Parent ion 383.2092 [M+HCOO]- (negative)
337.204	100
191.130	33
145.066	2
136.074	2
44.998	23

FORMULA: C20H26N4O
PRECURSOR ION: C21H27N4O3-
FRAGMENTS: 337.204 C20H25N4O-; 191.130 C10H15N4-
NEUTRAL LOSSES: CH2O2 (formic acid from the adduct) to 337.204
SMILES: Cc1nc(N2CCCC2)nc(C)c1NC(=O)CCCc1ccccc1
INSTRUMENT: Orbitrap ID-X, MSn scans merged into one pseudo-MS2
COLLISION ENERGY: stepped or merged NCE 15/20/40/60
